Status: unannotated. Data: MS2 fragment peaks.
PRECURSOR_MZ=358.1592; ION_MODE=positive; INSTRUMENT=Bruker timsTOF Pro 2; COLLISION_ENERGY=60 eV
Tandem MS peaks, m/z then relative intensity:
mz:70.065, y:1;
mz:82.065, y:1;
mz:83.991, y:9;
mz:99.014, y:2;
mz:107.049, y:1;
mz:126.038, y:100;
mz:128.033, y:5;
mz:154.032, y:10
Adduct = [M+H]+
Formula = C19H23N3O2S
Groups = amide; benzene ring; thiazole
Name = N-{4-[(N-cyclopropylacetamido)methyl]phenyl}-2-propyl-1,3-thiazole-5-carboxamide
Smiles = CCCc1ncc(C(=O)Nc2ccc(CN(C(C)=O)C3CC3)cc2)s1
